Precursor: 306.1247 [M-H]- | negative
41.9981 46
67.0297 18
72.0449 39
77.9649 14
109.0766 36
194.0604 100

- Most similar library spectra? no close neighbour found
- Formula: C18H17N3O2
- Exercise: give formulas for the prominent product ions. 194.0604 C13H8NO-, 72.0449 C3H6NO-, 67.0297 C3H3N2-, 41.9981 CNO-
- Suggested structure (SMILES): c1ccc(C#N)c(-c2ccccc2C(=O)NCCC(=O)NC)c1
- Instrument: Orbitrap ID-X
- Collision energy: NCE 60%
